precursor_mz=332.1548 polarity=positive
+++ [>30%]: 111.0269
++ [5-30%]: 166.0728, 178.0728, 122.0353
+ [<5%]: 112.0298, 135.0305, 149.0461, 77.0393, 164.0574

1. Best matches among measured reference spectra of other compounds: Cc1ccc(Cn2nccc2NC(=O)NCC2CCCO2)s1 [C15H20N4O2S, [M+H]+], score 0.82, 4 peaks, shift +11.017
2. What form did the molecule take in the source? [M+H]+
3. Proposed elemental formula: C16H21N5OS
4. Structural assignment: c1cc(C)c(CN(C)c2nc3c(cnn3C(C)(C)C)c(=O)[nH]2)s1
5. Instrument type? Bruker timsTOF Pro 2
6. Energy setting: 40 eV
7. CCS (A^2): 179.9
